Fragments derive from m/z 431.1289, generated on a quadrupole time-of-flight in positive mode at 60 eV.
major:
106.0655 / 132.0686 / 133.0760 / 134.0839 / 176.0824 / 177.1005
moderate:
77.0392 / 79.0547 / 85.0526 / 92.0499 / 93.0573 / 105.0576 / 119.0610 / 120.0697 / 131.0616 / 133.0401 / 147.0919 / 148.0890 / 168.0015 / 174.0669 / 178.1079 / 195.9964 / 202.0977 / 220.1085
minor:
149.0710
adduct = [M+H]+
formula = C21H20ClFN4O3
smiles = Cc1onc(-c2c(F)cccc2Cl)c1C(=O)NCc1ccc(N2CCOCC2)nc1
name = 3-(2-chloro-6-fluorophenyl)-5-methyl-N-{[6-(morpholin-4-yl)pyridin-3-yl]methyl}-1,2-oxazole-4-carboxamide
